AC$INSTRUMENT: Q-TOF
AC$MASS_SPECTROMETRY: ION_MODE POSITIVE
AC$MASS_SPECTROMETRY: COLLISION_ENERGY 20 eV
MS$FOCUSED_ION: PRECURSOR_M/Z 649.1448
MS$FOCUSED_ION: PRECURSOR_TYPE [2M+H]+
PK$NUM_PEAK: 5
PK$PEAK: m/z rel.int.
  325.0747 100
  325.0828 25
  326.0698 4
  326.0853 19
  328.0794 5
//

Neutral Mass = 324.0692
Formula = C13H13FN4O3S
